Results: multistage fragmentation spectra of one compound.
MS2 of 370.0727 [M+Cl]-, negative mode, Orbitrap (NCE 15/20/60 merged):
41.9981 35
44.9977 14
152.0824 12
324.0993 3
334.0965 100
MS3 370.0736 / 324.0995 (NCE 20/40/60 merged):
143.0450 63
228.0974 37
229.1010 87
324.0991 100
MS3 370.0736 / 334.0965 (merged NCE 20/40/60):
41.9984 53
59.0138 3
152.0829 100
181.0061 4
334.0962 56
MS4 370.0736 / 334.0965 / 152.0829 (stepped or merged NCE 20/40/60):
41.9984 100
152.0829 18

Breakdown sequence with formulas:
C16H18Cl2N3O3-, minus ClH gives C16H17ClN3O3-, minus C9H7ClO2 gives C7H10N3O-
Molecular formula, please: C16H18ClN3O3. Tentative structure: Cc1nn(C)c(C)c1C(=O)NC(CC(=O)O)c1cccc(Cl)c1.
